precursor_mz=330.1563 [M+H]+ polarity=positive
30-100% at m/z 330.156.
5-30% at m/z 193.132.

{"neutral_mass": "329.1488", "formula": "C16H19N5O3", "smiles": "Nc1nc(COc2ccc3c(c2)OCO3)nc(N2CCCCC2)n1", "instrument": "Orbitrap ID-X", "collision_energy": "NCE 20"}
